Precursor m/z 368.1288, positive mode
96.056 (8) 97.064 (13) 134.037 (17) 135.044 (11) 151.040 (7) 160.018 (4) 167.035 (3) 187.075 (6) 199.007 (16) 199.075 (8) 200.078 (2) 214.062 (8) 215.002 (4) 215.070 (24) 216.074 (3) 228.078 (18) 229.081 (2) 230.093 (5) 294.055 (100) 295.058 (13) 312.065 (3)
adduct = [M+H]+
candidate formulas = C12H21N3O10 (-3.2 ppm), C16H21N3O5S (+3.6 ppm), C19H18ClN5O (+4.2 ppm), C11H21F4N3O4S (+7.2 ppm), C18H22ClNO5 (+7.8 ppm); 97 CHNOPSFCl formulas within 10 ppm
formula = C16H21N3O5S
smiles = CCC(C)n1nc(NS(=O)(=O)c2ccc(OC)c(C(=O)O)c2)cc1C
instrument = Bruker timsTOF Pro 2
collision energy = 40 eV
ccs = 182.4
